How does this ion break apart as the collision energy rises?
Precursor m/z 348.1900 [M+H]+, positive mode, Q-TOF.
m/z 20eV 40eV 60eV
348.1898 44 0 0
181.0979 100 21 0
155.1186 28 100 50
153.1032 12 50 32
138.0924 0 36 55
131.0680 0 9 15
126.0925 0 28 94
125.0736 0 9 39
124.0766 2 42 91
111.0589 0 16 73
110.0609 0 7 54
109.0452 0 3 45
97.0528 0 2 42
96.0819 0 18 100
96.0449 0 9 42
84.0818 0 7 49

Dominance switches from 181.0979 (C9H13N2O2+) to 96.0819 (C6H10N+) across the collision energy range.
Major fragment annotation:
181.0979 C9H13N2O2+, 155.1186 C8H15N2O+, 131.0680 C7H9F2+, 126.0925 C7H12NO+, 109.0452 C7H6F+, 97.0528 C5H7NO+, 96.0819 C6H10N+, 96.0449 C5H6NO+
Suggest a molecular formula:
C16H24F3N3O2
2D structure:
CN1CC2C(CCCN2C(=O)NC(C2CCCC2)C(F)(F)F)C1=O
